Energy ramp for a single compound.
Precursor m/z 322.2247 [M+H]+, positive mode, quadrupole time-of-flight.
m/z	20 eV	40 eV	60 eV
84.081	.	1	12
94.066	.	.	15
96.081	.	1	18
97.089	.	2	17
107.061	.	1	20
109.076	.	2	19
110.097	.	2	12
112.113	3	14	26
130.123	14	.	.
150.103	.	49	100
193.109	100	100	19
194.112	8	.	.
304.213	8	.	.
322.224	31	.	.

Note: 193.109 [C9H13N4O+] is the top peak at low CE, replaced by 150.103 [C8H12N3+] once the energy is high.
Q: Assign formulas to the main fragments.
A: 193.109 C9H13N4O+; 150.103 C8H12N3+; 130.123 C7H16NO+; 112.113 C7H14N+; 110.097 C7H12N+; 109.076 C6H9N2+; 107.061 C6H7N2+; 97.089 C6H11N+
Q: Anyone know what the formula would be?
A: C16H27N5O2
Q: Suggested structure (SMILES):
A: Cc1cc(CNC(=O)N2CCCC2C(C)(C)O)nc(N(C)C)n1
